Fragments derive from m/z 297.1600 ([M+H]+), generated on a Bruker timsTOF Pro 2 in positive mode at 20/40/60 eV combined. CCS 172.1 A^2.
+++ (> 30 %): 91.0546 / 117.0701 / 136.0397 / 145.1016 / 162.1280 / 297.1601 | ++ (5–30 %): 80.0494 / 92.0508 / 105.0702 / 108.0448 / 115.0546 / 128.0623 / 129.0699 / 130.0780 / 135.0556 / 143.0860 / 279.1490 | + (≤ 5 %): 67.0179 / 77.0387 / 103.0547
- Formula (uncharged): C18H20N2O2
- Any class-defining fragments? 91.0546 = benzyl/tropylium
- What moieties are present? amide; benzene ring; pyridine
- Suggested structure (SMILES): CCC1c2ccccc2CCN1C(=O)c1c[nH]c(C)cc1=O
- Compound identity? 5-(1-ethyl-1,2,3,4-tetrahydroisoquinoline-2-carbonyl)-2-methyl-1,4-dihydropyridin-4-one
